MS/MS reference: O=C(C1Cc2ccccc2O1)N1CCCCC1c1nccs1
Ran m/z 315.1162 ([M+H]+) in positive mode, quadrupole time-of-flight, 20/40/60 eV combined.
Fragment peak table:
mass <- c(70.0652, 84.0809, 86.0059, 91.0543, 98.0061, 100.0217, 119.0497, 123.0144, 124.0218, 152.0534, 169.0799, 202.1233, 216.1025, 230.1182, 297.1050, 315.1167)
height <- c(0.15, 0.40, 0.25, 0.76, 0.06, 0.08, 0.44, 0.04, 0.05, 0.24, 0.04, 0.04, 0.11, 0.07, 0.04, 1.00)
label <- c("C4H8N+", "C5H10N+", "C3H4NS+", "C7H7+", "C4H4NS+", "C4H6NS+", "C8H7O+", "C6H5NS+", "C6H6NS+", "C8H10NS+", "C8H13N2S+", "C13H16NO+", "C13H14NO2+", "C14H16NO2+", "C17H17N2OS+", "C17H19N2O2S+")
Ion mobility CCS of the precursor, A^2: 168.4
